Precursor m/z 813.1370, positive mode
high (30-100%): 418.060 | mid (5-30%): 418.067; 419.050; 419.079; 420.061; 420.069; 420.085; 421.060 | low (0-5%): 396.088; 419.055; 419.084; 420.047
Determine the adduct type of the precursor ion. [2M+Na]+. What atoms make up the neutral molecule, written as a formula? C15H17N5O4S2. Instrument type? Bruker timsTOF Pro 2. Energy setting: 40 eV. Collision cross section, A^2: 258.9.
